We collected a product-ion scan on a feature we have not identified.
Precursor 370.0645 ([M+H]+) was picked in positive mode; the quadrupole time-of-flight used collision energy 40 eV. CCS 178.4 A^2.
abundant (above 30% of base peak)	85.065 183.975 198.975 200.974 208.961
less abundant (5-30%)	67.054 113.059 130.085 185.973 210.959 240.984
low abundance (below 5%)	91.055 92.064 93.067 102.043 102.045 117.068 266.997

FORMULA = C16H20BrNO4
SMILES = c1(Br)cccc(C(CC(=O)OC)NC(=O)C2CCOCC2)c1
